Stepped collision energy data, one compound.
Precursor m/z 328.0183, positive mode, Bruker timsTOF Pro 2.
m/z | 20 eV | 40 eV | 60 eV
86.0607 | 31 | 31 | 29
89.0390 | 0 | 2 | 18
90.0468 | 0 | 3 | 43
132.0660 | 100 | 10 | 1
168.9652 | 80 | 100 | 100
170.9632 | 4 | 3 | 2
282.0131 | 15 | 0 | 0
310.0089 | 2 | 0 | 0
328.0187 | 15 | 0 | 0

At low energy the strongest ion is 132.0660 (C5H10NO3+), but at high energy 168.9652 (C7H6Br+) outgrows it.
- Which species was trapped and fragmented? [M+H]+
- Annotate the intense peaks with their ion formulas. 282.0131 C12H13BrNO2+, 168.9652 C7H6Br+, 132.0660 C5H10NO3+, 90.0468 C7H6+, 89.0390 C7H5+, 86.0607 C4H8NO+
- Which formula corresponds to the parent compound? C13H14BrNO4
- Which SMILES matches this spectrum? O=C(O)C1COCCN1C(=O)Cc1ccccc1Br
